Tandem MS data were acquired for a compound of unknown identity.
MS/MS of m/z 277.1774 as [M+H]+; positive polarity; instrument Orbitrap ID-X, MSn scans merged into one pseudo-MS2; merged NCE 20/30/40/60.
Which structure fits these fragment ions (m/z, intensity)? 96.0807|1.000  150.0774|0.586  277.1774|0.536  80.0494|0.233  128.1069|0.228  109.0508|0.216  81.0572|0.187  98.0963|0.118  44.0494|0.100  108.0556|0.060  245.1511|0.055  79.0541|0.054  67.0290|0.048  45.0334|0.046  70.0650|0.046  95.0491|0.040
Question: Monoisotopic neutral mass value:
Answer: 276.1699
Question: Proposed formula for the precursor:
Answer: C13H21N6O+
Question: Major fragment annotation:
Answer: 150.0774 C6H8N5+; 128.1069 C7H14NO+; 96.0807 C6H10N+; 81.0572 C5H7N+; 80.0494 C5H6N+
Question: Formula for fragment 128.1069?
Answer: C7H14NO+
Question: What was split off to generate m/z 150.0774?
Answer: C7H13NO
Question: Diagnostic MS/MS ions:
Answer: 70.0650 = pyrrolinium (proline/pyrrolidine immonium)
Question: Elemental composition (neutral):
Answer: C13H20N6O
Question: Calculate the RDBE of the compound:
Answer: 7
Question: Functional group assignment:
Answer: methoxy, secondary amine, pyrrolidine, pyrimidine
Question: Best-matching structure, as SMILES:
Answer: COCC1(CNc2cc(C)nc3ncnn23)CCCN1
